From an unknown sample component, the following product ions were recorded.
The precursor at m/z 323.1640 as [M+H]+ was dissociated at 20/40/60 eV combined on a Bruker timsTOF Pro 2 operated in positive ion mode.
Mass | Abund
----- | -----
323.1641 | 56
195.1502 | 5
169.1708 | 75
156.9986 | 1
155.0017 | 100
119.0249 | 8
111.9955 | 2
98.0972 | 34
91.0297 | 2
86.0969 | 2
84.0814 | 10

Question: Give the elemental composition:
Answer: C16H23ClN4O
Question: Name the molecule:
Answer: N-(5-chloropyridin-3-yl)-3-[(piperidin-1-yl)methyl]pyrrolidine-1-carboxamide
Question: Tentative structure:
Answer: O=C(Nc1cncc(Cl)c1)N1CCC(CN2CCCCC2)C1
